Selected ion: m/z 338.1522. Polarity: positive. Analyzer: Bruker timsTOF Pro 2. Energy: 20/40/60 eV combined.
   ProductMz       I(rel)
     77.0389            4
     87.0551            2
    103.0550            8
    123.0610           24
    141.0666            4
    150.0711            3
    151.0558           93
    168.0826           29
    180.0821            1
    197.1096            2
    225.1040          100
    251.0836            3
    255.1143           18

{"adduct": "[M+H]+", "candidate_formulas": "C16H20FN3O4 (+3.4 ppm), C14H17F2N7O (-4.0 ppm), C16H21ClFN5 (-6.0 ppm); 49 CHNOPSFCl formulas within 10 ppm", "formula": "C16H20FN3O4", "fragments": "255.1143 C12H16FN2O3+, 225.1040 C11H14FN2O2+, 168.0826 C9H11FNO+, 151.0558 C9H8FO+, 123.0610 C8H8F+", "smiles": "O=C(CNC(=O)NC1CC1)NCCc1cc(F)cc2c1OCOC2", "name": "2-[(cyclopropylcarbamoyl)amino]-N-[2-(6-fluoro-2,4-dihydro-1,3-benzodioxin-8-yl)ethyl]acetamide"}
